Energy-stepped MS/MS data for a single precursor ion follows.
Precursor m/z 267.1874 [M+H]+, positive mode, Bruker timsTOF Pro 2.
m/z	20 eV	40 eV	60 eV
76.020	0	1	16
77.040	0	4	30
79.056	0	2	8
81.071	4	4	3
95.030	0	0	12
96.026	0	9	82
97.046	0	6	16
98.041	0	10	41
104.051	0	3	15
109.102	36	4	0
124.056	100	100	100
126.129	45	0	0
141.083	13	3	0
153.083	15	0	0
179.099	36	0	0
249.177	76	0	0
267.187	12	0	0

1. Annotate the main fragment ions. 249.177 C15H22FN2+; 179.099 C10H12FN2+; 153.083 C8H10FN2+; 141.083 C7H10FN2+; 126.129 C8H16N+; 124.056 C7H7FN+; 109.102 C8H13+; 98.041 C5H5FN+
2. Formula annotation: C15H23FN2O
3. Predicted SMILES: CC(NCC1(C(O)C(C)C)CC1)c1cncc(F)c1
